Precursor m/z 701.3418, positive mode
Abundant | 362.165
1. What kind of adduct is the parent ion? [2M+Na]+
2. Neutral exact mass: 339.1758
3. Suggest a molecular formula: C17H23F2N3O2
4. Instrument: Bruker timsTOF Pro 2
5. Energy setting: 40 eV
6. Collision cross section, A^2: 254.2
